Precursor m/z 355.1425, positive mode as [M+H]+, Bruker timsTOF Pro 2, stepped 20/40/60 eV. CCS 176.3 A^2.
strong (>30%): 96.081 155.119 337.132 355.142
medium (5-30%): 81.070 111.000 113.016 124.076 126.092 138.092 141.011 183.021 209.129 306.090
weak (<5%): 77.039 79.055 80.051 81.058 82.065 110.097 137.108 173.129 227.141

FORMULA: C17H23ClN2O4
SMILES: CNC(=O)CC1(O)CCCN(C(=O)CCOc2ccc(Cl)cc2)C1
